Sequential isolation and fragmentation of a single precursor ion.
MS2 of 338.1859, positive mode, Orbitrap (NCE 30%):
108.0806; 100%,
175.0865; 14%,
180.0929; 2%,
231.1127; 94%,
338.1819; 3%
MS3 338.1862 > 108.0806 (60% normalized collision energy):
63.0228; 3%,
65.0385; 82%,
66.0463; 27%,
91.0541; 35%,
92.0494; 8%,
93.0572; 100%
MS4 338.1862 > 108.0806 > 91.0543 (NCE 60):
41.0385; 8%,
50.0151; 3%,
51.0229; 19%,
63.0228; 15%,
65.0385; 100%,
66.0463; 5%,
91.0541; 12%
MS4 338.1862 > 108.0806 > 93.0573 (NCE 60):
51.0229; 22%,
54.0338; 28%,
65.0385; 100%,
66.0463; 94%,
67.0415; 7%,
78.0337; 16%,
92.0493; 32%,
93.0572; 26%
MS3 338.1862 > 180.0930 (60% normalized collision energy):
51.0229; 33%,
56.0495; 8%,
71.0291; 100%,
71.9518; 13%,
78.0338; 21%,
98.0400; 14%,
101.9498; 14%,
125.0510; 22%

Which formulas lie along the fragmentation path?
C20H24N3O2+ -(C13H14N2O2)-> C7H10N+ -(H3N)-> C7H7+
C20H24N3O2+ -(C13H14N2O2)-> C7H10N+ -(CH3)-> C6H7N+
{"adduct": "[M+H]+", "formula": "C20H23N3O2", "smiles": "CCC(=O)N1CCCc2ccc(NC(=O)Nc3cccc(C)c3)cc21"}
